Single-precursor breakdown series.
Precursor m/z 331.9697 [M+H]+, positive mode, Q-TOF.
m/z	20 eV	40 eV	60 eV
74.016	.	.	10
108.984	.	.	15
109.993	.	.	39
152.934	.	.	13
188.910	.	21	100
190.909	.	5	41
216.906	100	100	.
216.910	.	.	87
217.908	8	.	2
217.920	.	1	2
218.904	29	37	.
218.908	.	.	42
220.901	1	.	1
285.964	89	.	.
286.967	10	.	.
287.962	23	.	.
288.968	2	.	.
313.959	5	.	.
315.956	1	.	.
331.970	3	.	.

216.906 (C7H3BrClO+) rules the low-energy spectrum, and 188.910 (C6H3BrCl+) rules the high-energy one.
{"formula": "C12H11BrClNO3", "smiles": "O=C(NC1(C(=O)O)CCC1)c1cc(Br)ccc1Cl"}
